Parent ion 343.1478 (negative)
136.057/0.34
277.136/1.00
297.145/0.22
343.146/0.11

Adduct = [M+HCOO]-
Neutral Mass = 298.1493
Formula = C15H20F2N2O2
Fragments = 297.145 C15H19F2N2O2-, 277.136 C15H18FN2O2-, 136.057 C8H7FN-
Rdbe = 6
Groups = alcohol; urea; benzene ring
Smiles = FC(F)c1ccc(CNC(=O)NCC2CCC(O)C2)cc1
Instrument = Bruker timsTOF Pro 2
Collision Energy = 20 eV
Ccs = 181.7
